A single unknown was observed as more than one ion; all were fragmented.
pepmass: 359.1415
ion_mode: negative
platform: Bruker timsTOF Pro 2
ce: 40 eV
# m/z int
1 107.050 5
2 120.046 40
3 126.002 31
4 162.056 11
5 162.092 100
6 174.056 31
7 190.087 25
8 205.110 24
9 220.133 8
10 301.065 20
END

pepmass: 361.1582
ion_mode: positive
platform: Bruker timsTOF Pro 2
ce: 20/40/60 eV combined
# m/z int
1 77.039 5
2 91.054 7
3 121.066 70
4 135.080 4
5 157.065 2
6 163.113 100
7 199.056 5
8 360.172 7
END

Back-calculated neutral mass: 360.1488 from 359.1415 as [M-H]-; 360.1509 from 361.1582 as [M+H]+.
FORMULA: C19H24N2O3S
FRAGMENTS: from the [M+H]+ precursor, 163.113 C11H15O+, 121.066 C8H9O+, 91.054 C7H7+, 77.039 C6H5+
SMILES: COc1ccc(C(NC(=O)CCNC(=O)c2ccsc2)C(C)C)cc1
